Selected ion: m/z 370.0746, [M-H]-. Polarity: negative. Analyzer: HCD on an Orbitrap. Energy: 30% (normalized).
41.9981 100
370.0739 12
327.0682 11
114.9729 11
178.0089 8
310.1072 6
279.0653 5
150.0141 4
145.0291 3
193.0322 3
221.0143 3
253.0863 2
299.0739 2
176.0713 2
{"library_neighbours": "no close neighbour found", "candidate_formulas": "C19H17NO5S (-2.3 ppm), C13H16F3NO8 (-2.5 ppm), C11H19ClFN5O4S (-3.1 ppm), C10H16F6N3O3P (-4.0 ppm), C13H23Cl2N3O3S (-5.0 ppm); 68 CHNOPSFCl formulas within 5 ppm", "formula": "C19H17NO5S", "fragments": "327.0682 C18H15O4S-, 310.1072 C18H16NO4-, 178.0089 C9H6O2S-, 114.9729 C3HNO2S-, 41.9981 CNO-", "rdbe": "12", "class": "Organooxygen compounds / Carbonyl compounds", "smiles": "COc1cccc(C(=O)COc2ccc(CC3SC(=O)NC3=O)cc2)c1"}
